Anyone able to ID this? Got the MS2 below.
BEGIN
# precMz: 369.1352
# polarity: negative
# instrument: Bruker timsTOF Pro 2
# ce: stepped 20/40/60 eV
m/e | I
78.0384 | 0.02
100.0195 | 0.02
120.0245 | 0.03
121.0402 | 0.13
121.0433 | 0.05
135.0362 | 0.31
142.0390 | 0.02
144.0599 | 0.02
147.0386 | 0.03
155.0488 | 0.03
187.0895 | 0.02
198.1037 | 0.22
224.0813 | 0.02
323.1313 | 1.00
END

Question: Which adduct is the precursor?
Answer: [M+HCOO]-
Question: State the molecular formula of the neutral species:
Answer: C18H17FN4O
Question: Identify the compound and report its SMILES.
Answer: N#Cc1ccc(N2CCCC(NC(=O)c3cccnc3)C2)c(F)c1
